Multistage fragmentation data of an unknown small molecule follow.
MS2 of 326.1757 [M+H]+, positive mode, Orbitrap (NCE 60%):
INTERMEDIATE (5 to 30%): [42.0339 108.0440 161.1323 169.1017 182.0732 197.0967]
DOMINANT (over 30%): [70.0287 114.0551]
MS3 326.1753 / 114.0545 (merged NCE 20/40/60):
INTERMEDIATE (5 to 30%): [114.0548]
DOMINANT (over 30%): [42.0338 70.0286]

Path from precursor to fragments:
C20H24NO3+, minus C15H16O gives C5H8NO2+
Composition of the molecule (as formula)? C20H23NO3. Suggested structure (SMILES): c1cccc(C(CC(=O)N2CCOCC2)c2ccc(C)cc2O)c1.
